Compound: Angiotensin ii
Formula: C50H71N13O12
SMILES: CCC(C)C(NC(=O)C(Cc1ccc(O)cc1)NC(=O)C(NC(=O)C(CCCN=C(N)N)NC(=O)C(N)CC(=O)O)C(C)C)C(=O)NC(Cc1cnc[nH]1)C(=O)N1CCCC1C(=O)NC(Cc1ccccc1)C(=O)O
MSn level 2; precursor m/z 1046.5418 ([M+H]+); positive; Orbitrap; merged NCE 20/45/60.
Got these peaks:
70.0648(56)(C4H8N+) 83.0600(13)(C4H7N2+) 88.0389(14)(C3H6NO2+) 95.0599(12) 110.0709(94)(C5H8N3+) 112.0865(11) 115.0862(12) 136.0754(24)(C8H10NO+) 255.1084(100)(C10H15N4O4+) 263.1387(16)(C14H19N2O3+) 272.1349(16)(C10H18N5O4+) 354.1775(12)(C15H24N5O5+)
